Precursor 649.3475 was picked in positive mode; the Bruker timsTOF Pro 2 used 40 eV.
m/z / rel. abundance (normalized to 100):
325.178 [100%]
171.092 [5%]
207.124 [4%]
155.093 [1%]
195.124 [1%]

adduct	[2M+H]+
formula	C17H20N6O
precursor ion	C34H41N12O2+
fragments	325.178 C17H21N6O+; 207.124 C10H15N4O+; 171.092 C11H11N2+
smiles	CN(Cc1cc(=O)[nH]c(N)n1)C1CCN(c2ccc(C#N)cc2)C1
name	4-(3-{[(2-amino-6-oxo-1,6-dihydropyrimidin-4-yl)methyl](methyl)amino}pyrrolidin-1-yl)benzonitrile
